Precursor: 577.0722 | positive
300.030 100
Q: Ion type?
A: [2M+Na]+
Q: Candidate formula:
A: C13H11NO4S
Q: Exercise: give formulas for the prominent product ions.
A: 300.030 C13H11NNaO4S+
Q: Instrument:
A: Bruker timsTOF Pro 2
Q: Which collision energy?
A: 20 eV
Q: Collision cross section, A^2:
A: 217.0
